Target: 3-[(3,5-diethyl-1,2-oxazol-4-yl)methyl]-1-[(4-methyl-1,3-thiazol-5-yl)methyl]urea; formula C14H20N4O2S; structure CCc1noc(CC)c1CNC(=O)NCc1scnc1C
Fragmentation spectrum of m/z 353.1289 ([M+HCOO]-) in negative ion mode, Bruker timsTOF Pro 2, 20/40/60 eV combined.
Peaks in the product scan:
mz,intensity
98.0061,3
127.0331,23
170.0392,34
208.1097,3
307.1231,100
CCS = 255.1
